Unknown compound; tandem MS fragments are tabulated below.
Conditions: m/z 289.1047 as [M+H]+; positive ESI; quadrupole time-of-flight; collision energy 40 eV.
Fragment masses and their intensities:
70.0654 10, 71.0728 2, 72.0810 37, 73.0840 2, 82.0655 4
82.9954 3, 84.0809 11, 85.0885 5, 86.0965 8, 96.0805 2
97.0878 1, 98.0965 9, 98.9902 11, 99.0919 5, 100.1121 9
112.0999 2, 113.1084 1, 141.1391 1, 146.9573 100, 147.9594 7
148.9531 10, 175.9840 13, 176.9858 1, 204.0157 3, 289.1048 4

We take [M+H]+, so the intact neutral weighs 289.1047 - 1.0073 = 288.0974 Da.
My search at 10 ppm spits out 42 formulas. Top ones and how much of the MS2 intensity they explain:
C11H20Cl2F2N2 +0.9 ppm, 84%
C8H17FN2O8 +1.8 ppm, 84%
C12H20N2O2S2 +2.8 ppm, 92%
C7H21ClN6S2 +5.8 ppm, 49%
C11H16N2O7 +5.8 ppm, 48%
Peak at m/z 82.9954: consistent with C4H3S+ from C12H20N2O2S2, impossible for C11H20Cl2F2N2.
Most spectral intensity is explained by C12H20N2O2S2; it sits at +2.8 ppm with RDBE 4.
Fragment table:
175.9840 C5H6NO2S2+, loss of C7H15N
146.9573 C4H3O2S2+, loss of C8H18N2
100.1121 C6H14N+, loss of C6H7NO2S2
99.0919 C5H11N2+, loss of C7H10O2S2
98.0965 C6H12N+, loss of C6H9NO2S2
86.0965 C5H12N+, loss of C7H9NO2S2
84.0809 C5H10N+, loss of C7H11NO2S2
72.0810 C4H10N+, loss of C8H11NO2S2
70.0654 C4H8N+, loss of C8H13NO2S2
Cleavage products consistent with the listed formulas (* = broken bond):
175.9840 *CN(*)S(=O)(=O)c1cccs1
146.9573 *S(=O)(=O)c1cccs1
100.1121 *CN(C)CC(*)CC
98.0965 *CN(C)CC(*)CC
Record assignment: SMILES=CCC1CN(C)CCCN1S(=O)(=O)c1cccs1; formula=C12H20N2O2S2
